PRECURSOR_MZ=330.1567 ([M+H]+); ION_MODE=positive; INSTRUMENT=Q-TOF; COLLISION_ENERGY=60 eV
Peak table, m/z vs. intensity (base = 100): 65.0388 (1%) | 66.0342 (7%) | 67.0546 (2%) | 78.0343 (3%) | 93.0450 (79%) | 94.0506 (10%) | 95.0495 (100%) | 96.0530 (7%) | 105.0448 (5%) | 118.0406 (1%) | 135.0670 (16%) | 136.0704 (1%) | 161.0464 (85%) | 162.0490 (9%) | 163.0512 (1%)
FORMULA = C16H19N5O3
SMILES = COCCN(Cc1ccc(C)o1)C(=O)Nc1nnc2ccccn12
